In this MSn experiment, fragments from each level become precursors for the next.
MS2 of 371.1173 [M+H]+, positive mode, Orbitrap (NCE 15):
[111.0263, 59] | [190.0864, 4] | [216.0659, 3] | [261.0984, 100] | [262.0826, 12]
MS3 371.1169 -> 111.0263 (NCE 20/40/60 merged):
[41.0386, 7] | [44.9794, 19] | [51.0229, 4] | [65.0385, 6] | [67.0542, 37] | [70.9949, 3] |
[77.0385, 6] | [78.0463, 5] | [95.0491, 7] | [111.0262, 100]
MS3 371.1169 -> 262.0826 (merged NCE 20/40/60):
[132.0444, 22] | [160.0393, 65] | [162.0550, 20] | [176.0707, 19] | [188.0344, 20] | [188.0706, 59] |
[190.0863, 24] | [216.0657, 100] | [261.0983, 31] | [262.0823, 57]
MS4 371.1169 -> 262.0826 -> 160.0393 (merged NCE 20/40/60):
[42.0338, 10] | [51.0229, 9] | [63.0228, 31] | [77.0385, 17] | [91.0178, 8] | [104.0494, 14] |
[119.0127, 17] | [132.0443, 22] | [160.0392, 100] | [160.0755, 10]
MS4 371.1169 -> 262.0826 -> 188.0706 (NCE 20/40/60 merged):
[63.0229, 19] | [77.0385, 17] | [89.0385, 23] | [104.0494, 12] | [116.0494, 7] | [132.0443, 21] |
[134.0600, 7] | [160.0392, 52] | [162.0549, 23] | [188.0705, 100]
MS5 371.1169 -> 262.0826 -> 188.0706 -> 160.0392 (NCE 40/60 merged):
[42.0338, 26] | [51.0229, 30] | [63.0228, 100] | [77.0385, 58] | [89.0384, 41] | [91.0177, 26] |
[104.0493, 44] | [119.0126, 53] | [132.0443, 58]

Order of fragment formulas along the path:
C18H19N4O3S+ -(C12H12N4O3)-> C6H7S+
Q: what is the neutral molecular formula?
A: C18H18N4O3S
Q: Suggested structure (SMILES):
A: Cc1c(C(=O)NC(C)c2ccsc2)nnn1-c1ccc2c(c1)OCCO2
